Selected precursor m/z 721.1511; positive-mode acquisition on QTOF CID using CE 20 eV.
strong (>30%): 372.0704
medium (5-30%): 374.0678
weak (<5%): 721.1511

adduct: [2M+Na]+
formula: C14H15ClF3N3O2
precursor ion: C28H30Cl2F6N6NaO4+
